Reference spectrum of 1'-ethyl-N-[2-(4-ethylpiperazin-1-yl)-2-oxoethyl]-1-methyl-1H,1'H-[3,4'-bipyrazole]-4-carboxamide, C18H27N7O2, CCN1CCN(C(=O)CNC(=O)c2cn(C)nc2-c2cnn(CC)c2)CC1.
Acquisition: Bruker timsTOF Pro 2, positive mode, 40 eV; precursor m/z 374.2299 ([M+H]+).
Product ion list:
115.1238 82
148.0509 32
162.0670 21
175.0620 107
203.0933 999
CCS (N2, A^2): 186.2
